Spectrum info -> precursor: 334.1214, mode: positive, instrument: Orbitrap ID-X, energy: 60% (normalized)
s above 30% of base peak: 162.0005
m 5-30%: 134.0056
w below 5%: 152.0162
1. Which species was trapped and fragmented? [M+H]+
2. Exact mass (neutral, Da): 333.1147
3. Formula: C16H19N3O3S
4. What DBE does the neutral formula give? 9
5. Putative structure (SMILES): COC(=O)N1CCC(CNC(=O)c2ccc3ncsc3c2)CC1
